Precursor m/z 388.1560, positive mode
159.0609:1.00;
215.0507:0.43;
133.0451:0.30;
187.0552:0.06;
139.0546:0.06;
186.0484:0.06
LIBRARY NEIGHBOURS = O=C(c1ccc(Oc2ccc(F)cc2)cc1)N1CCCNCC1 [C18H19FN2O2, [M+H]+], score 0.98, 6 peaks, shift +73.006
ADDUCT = [M+H]+
NEUTRAL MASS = 387.1482
FORMULA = C21H22FNO5
PRECURSOR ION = C21H23FNO5+
FRAGMENTS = 215.0507 C13H8FO2+; 187.0552 C12H8FO+; 159.0609 C11H8F+
SMILES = c1cc(Oc2cccc(F)c2)ccc1C(=O)N(CCC(=O)O)C1CCOCC1
INSTRUMENT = Bruker timsTOF Pro 2
COLLISION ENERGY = 60 eV
CCS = 195.8
